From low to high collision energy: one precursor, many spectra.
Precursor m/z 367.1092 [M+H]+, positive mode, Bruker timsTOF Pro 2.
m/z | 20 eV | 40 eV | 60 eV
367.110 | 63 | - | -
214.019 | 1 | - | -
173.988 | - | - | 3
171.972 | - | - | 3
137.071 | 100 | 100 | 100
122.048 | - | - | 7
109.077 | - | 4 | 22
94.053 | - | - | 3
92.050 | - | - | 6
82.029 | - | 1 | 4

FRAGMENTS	137.071 C7H9N2O+; 109.077 C6H9N2+
FORMULA	C17H20Cl2N4O
SMILES	CCc1nn(C)cc1C(=O)NC1CCN(c2ccc(Cl)cc2Cl)C1
